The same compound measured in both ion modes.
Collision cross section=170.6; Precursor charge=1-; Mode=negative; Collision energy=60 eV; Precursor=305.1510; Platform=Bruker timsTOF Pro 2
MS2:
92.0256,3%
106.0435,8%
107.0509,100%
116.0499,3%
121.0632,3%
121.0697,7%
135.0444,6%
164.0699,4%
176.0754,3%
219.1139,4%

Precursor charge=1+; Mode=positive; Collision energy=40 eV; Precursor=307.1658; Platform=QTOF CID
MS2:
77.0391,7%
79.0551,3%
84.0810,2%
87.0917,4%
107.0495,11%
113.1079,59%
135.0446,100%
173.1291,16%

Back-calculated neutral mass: 306.1583 from 305.1510 as [M-H]-; 306.1585 from 307.1658 as [M+H]+.
1. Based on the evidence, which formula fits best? C16H22N2O4
2. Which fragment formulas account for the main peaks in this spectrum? from the [M+H]+ precursor, 173.1291 C8H17N2O2+, 135.0446 C8H7O2+, 113.1079 C6H13N2+, 107.0495 C7H7O+, 77.0391 C6H5+
3. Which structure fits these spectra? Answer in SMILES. Cc1ccc(C(=O)N2CCN(C(C)CC(=O)O)CC2)c(O)c1
